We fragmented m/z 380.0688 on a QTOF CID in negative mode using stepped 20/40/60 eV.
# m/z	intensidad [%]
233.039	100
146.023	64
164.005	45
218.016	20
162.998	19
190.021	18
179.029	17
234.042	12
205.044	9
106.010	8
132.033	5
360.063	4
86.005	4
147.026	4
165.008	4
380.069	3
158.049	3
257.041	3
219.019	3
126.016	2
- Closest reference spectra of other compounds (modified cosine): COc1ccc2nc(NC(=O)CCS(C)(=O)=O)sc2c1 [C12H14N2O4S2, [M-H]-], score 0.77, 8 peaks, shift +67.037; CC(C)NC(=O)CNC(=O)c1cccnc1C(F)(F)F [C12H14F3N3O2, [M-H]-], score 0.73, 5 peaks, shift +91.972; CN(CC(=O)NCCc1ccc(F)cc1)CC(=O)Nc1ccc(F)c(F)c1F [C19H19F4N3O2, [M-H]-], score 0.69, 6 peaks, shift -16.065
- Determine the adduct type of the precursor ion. [M-H]-
- Neutral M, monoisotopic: 381.0759
- From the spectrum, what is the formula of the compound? C17H14F3N3O2S
- What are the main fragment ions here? 233.039 C11H9N2O2S-; 164.005 C7H4N2OS-; 146.023 C6H3F3N-
- Proposed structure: COc1ccc2nc(SC(C)C(=O)Nc3ccc(F)c(F)c3F)[nH]c2c1
